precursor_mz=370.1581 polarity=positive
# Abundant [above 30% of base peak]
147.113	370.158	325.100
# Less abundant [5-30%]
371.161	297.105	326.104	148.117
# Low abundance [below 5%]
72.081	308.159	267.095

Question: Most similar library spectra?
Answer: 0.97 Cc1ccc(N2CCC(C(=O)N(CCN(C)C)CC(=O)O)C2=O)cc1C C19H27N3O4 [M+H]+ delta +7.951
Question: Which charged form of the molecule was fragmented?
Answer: [M+H]+
Question: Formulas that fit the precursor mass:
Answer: C10H21F2N9O2S (+0.3 ppm), C17H21F2N3O4 (+2.2 ppm), C13H25F5NO3P (+4.3 ppm), C12H21F6N3O3 (+5.7 ppm), C22H21F2NO2 (-8.7 ppm); 75 CHNOPSFCl formulas within 10 ppm
Question: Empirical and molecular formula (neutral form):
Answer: C17H21F2N3O4
Question: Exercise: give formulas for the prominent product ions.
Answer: 325.100 C15H15F2N2O4+; 297.105 C14H15F2N2O3+; 147.113 C6H15N2O2+
Question: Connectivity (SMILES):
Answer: CN(C)CCN(CC(=O)O)C(=O)C1CCN(c2ccc(F)c(F)c2)C1=O
Question: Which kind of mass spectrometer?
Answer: Bruker timsTOF Pro 2
Question: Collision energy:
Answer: 20 eV
Question: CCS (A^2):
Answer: 182.1
